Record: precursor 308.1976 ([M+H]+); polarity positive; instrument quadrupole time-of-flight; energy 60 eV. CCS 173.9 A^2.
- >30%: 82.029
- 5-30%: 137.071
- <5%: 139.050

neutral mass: 307.1896
formula: C16H25N3O3
fragments: 82.029 C4H4NO+
groups: amide; piperidine; pyrimidine
smiles: CCCC1C(C)CCCN1C(=O)Cn1ccc(=O)n(C)c1=O
